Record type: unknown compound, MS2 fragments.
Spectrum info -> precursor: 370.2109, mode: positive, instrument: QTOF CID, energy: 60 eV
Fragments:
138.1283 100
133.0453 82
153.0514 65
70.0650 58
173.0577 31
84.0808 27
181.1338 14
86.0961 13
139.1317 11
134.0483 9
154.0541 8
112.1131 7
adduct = [M+H]+
formula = C19H26F3N3O
smiles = O=C(NCc1ccccc1CC(F)(F)F)NC1CC(N2CCCCC2)C1
name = 3-[3-(piperidin-1-yl)cyclobutyl]-1-{[2-(2,2,2-trifluoroethyl)phenyl]methyl}urea
